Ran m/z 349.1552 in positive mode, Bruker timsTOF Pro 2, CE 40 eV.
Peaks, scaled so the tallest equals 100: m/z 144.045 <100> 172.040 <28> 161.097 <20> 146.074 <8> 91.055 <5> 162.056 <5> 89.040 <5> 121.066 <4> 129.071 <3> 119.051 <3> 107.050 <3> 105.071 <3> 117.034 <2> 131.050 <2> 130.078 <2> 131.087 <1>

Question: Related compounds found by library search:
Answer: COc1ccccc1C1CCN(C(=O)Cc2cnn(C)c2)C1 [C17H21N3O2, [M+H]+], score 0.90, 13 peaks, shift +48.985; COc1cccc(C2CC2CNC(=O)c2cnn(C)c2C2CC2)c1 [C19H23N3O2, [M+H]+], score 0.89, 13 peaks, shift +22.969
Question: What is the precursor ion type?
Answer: [M+H]+
Question: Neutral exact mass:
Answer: 348.1474
Question: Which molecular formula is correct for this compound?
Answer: C21H20N2O3
Question: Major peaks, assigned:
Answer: 172.040 C10H6NO2+, 161.097 C11H13O+, 144.045 C9H6NO+
Question: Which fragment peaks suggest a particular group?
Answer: 91.055 = benzyl/tropylium
Question: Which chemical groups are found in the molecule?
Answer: amide, methoxy, benzene ring, pyridine, pyrrolidine
Question: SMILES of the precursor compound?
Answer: COc1cccc(C2CCCN2C(=O)c2cc3ccccc3c(=O)[nH]2)c1
Question: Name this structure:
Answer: 3-[2-(3-methoxyphenyl)pyrrolidine-1-carbonyl]-1,2-dihydroisoquinolin-1-one
